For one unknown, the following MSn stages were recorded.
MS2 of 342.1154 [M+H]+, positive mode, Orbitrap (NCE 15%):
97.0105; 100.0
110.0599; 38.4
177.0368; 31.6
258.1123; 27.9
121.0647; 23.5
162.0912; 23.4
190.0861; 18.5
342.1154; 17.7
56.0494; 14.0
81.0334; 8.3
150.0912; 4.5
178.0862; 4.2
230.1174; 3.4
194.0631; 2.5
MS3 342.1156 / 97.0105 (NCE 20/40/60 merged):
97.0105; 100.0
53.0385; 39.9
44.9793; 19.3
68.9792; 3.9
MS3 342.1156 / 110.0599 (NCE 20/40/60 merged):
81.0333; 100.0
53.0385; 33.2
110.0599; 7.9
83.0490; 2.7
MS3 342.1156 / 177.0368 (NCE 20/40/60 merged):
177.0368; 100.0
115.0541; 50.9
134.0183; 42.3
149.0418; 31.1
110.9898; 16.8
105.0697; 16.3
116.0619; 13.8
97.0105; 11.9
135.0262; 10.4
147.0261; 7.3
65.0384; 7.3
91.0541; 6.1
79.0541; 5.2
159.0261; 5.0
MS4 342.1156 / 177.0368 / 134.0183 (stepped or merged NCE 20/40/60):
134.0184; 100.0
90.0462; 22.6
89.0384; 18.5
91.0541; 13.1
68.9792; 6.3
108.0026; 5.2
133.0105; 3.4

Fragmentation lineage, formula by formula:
C19H20NO3S+, minus C14H15NO3 gives C5H5S+
C19H20NO3S+, minus C13H12O2S gives C6H8NO+
C19H20NO3S+, minus C9H11NO2 gives C10H9OS+, minus C2H3O gives C8H6S+
Formula: C19H19NO3S
Smiles: c1ccc(OC(C)C(=O)N(Cc2ccoc2)Cc2cccs2)cc1
